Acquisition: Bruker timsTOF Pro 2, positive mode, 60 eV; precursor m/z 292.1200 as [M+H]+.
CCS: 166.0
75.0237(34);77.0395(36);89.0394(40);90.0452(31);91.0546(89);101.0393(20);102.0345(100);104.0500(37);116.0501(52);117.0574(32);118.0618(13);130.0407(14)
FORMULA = C16H13N5O
FRAGMENTS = 117.0574 C8H7N+, 116.0501 C8H6N+, 104.0500 C7H6N+, 102.0345 C7H4N+, 91.0546 C7H7+, 89.0394 C7H5+, 77.0395 C6H5+, 75.0237 C6H3+
DIAGNOSTIC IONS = 77.0395 = phenyl
GROUPS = nitrile, benzene ring
SMILES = N#Cc1cccc(OCCn2nnc(-c3ccccc3)n2)c1
